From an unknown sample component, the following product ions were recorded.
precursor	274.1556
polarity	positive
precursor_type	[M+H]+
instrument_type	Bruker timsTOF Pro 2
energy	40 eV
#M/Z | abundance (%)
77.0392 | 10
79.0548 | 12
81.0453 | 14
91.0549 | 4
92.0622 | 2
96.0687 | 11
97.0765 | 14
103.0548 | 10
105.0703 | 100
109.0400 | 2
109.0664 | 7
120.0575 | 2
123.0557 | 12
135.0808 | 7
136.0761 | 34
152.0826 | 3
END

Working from [M+H]+: M = 274.1556 - 1.0073 = 273.1483 Da.
The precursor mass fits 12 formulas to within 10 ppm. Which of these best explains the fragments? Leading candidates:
C8H19N9S -0.3 ppm, 73%
C12H20FN3O3 -2.0 ppm, 96%
C15H19N3O2 +2.2 ppm, 97%
C10H20ClN7 +5.3 ppm, 71%
C8H16FN9O +7.8 ppm, 97%
Rather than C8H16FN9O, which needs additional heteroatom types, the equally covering C15H19N3O2 is selected (+2.2 ppm, RDBE 8).
Here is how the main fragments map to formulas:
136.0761 C8H10NO+, loss of C7H10N2O
123.0557 C6H7N2O+, loss of C9H13NO
105.0703 C8H9+, loss of C7H11N3O2
103.0548 C8H7+, loss of C7H13N3O2
97.0765 C5H9N2+, loss of C10H11NO2
96.0687 C5H8N2+, loss of C10H12NO2
81.0453 C4H5N2+, loss of C11H15NO2
79.0548 C6H7+, loss of C9H13N3O2
77.0392 C6H5+, loss of C9H15N3O2; phenyl
Which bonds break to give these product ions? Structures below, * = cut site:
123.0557 *C(=O)c1cc(C)nn1C
105.0703 *Cc1cccc(C)c1*
103.0548 *Cc1cccc(C)c1*
97.0765 *c1cc(C)nn1C
Verdict: COc1c(C)cccc1CNC(=O)c1cc(C)nn1C (formula C15H19N3O2).
